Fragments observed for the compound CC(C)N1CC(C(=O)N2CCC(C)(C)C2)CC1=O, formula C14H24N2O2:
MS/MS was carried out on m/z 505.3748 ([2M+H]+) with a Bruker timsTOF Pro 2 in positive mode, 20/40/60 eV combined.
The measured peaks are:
MAJOR (>30%): 253.1911 [C14H25N2O2+]. MODERATE (5-30%): 182.1189 [C10H16NO2+]; 211.1445 [C11H19N2O2+].
